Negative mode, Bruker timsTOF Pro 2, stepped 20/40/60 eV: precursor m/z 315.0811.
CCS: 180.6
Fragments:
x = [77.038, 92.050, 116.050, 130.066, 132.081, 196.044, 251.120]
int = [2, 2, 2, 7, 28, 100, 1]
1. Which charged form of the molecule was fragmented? [M-H]-
2. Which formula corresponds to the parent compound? C16H16N2O3S
3. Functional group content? sulfone, urea, benzene ring
4. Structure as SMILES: O=C(Nc1ccccc1)N1CCS(=O)(=O)c2ccccc2C1
